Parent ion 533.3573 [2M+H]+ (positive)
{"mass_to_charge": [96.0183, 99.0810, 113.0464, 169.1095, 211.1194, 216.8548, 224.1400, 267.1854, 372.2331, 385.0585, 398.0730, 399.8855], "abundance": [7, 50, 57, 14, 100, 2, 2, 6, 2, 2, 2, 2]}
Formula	C13H22N4O2
Smiles	CC1(NC(=O)c2ncn(C(C)(C)C)n2)CCCOC1
Instrument	Bruker timsTOF Pro 2
Collision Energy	60 eV
Ccs	236.4
